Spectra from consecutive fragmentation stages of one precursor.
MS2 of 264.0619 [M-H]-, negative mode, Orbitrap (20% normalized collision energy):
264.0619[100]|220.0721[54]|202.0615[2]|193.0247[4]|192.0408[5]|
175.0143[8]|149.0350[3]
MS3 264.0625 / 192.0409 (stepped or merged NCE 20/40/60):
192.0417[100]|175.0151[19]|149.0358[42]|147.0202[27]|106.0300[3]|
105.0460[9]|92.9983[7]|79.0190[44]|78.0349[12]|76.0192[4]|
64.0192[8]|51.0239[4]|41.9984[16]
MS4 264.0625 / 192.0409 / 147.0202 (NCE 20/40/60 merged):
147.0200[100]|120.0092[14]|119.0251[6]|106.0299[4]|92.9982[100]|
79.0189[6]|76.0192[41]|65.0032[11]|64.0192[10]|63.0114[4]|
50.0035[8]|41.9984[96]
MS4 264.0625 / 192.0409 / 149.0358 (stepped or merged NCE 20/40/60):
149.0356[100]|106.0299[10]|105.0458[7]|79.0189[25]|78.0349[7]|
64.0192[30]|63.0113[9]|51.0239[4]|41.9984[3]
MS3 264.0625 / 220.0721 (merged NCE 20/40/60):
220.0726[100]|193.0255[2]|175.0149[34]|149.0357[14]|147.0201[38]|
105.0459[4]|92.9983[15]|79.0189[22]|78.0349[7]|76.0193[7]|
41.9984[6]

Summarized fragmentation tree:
C11H10N3O5-, minus C3H4O2 gives C8H6N3O3-, minus CH3NO gives C7H3N2O2-
C11H10N3O5-, minus C3H4O2 gives C8H6N3O3-, minus CHNO gives C7H5N2O2-
C11H10N3O5-, minus CO2 gives C10H10N3O3-
{"formula": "C11H11N3O5", "smiles": "Cc1oc2nc[nH]c(=O)c2c1C(=O)NC(C)C(=O)O"}
